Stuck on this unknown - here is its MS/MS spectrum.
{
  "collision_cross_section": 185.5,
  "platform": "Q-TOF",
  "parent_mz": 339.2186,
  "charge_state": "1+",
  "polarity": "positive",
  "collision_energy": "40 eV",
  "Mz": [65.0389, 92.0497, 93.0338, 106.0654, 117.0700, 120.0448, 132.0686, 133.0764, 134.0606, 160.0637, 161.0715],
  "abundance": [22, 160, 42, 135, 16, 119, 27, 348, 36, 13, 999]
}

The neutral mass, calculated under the [M+H]+ assumption, is 339.2186 - 1.0073 = 338.2113 Da.
There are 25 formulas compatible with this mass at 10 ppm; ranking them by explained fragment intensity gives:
C17H27FN4O2 -1.4 ppm, 100%
C20H26N4O +2.0 ppm, 100%
C18H31N2O2P -2.9 ppm, 100%
C17H30N4OS -8.0 ppm, 100%
Tie-break: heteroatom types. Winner C20H26N4O (+2.0 ppm, RDBE 10); runner-up C17H27FN4O2 needs more element kinds.
Observed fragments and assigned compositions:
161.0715 C9H9N2O+, loss of C11H18N2
133.0764 C8H9N2+, loss of C12H18N2O
The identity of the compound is Cc1ncc(C(=O)NC(C)C(c2ccccc2)N(C)C)c(C2CC2)n1, formula C20H26N4O.
